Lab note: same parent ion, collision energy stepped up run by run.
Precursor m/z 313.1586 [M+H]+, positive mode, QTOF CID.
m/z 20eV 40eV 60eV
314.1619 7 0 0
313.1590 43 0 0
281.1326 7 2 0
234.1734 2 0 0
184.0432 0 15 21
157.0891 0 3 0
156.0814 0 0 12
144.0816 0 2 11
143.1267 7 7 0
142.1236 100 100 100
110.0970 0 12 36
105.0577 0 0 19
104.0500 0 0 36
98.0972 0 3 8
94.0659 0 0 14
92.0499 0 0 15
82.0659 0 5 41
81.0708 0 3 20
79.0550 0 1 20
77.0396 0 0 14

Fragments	184.0432 C8H10NO2S+, 156.0814 C11H10N+, 144.0816 C10H10N+, 142.1236 C8H16NO+, 110.0970 C7H12N+, 105.0577 C7H7N+, 104.0500 C7H6N+, 94.0659 C6H8N+
Formula	C15H24N2O3S
Smiles	COCC1(CNc2ccccc2S(C)(=O)=O)CCNCC1
